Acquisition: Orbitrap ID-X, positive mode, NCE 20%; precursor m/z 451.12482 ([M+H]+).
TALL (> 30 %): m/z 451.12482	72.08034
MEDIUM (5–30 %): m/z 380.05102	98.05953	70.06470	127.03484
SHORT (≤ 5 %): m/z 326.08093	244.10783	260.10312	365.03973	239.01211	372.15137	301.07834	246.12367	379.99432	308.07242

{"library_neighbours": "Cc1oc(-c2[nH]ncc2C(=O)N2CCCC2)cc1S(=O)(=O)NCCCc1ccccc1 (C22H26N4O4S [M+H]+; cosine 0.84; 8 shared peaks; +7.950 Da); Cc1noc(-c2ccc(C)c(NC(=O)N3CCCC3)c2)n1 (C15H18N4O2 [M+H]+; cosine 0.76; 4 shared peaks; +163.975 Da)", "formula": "C20H20F2N4O4S", "rdbe": "12", "groups": "amide, sulfonamide, benzene ring, pyrrolidine, furan, pyrazole, aryl fluoride", "smiles": "S(=O)(=O)(NCc1cc(F)ccc1F)c1cc(-c2[nH]ncc2C(=O)N2CCCC2)oc1C", "name": "N-[(2,5-DIFLUOROPHENYL)METHYL]-2-METHYL-5-[4-(PYRROLIDINE-1-CARBONYL)-1H-PYRAZOL-5-YL]FURAN-3-SULFONAMIDE"}
